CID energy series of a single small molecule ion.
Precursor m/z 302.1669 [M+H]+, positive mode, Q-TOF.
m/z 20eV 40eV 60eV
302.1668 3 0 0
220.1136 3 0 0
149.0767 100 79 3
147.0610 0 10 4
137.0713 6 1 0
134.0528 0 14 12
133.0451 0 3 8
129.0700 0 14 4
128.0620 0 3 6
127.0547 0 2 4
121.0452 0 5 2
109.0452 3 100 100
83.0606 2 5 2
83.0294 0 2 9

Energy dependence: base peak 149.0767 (C10H10F+) at low CE -> 109.0452 (C7H6F+) at high CE.
FRAGMENTS	149.0767 C10H10F+; 147.0610 C10H8F+; 134.0528 C9H7F+; 129.0700 C10H9+; 109.0452 C7H6F+
FORMULA	C17H20FN3O
SMILES	Cc1cnn(CCC(=O)NC(c2ccc(F)cc2)C2CC2)c1
